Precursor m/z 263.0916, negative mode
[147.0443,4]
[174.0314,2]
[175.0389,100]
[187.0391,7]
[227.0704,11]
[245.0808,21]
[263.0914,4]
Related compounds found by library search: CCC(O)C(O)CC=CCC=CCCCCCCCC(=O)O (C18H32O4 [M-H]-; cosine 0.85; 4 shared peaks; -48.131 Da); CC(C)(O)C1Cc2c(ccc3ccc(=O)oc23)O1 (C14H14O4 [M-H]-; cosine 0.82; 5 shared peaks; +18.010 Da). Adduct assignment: [M-H]-. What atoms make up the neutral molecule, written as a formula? C14H16O5. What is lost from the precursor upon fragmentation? H2O (water) to 245.0808, H4O2 (two waters) to 227.0704. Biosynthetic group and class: Shikimates and Phenylpropanoids / Coumarins / Simple coumarins. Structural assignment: CC(C)(O)C(O)Cc1cc2ccc(=O)oc2cc1O. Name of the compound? (+)-Peusedanol. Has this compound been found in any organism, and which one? Peucedanum japonicum. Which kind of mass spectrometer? Orbitrap ID-X. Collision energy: 45% (normalized).
